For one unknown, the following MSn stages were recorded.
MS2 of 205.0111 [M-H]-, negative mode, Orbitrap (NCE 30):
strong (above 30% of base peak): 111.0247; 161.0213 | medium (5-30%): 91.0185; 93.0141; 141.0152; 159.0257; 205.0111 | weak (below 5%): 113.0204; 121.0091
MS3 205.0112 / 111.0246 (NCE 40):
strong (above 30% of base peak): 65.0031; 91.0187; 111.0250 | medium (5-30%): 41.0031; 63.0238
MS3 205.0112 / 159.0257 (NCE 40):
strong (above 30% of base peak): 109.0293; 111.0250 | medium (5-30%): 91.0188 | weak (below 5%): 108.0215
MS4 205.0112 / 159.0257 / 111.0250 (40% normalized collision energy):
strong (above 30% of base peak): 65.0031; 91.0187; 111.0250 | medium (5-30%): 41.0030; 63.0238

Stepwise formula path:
C8H4F3O3-, minus C2F2O2 gives C6H4FO-
{"formula": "C8H5F3O3", "smiles": "O=C(O)c1ccc(OC(F)F)c(F)c1", "name": "4-(difluoromethoxy)-3-fluorobenzoic acid"}
